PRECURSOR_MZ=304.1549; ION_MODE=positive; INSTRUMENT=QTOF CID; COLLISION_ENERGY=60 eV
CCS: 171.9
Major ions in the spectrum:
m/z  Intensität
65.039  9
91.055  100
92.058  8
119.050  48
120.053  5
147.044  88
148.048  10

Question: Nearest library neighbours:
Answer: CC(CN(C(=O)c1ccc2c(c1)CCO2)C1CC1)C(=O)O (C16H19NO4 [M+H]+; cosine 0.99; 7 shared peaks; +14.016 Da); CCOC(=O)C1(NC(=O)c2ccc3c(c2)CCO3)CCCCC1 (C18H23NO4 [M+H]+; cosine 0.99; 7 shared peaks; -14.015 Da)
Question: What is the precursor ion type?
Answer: [M+H]+
Question: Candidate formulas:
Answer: C17H21NO4 (+1.9 ppm), C12H22ClN5O2 (+4.7 ppm), C11H23F2NO6 (-5.7 ppm); 23 CHNOPSFCl formulas within 10 ppm
Question: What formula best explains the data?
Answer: C17H21NO4
Question: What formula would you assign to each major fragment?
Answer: 147.044 C9H7O2+; 119.050 C8H7O+; 91.055 C7H7+
Question: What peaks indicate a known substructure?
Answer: 91.055 = benzyl/tropylium
Question: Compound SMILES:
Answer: CCOC(=O)C1(NC(=O)c2ccc3c(c2)CCO3)CCCC1
